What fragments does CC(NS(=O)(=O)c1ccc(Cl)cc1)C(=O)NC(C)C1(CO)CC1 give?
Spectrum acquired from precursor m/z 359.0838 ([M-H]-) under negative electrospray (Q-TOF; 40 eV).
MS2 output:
110.9998 16
125.0166 3
126.0107 10
126.9952 3
174.9624 58
183.1142 3
189.9735 100
215.9891 10
359.0821 12
Collision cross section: 181.9
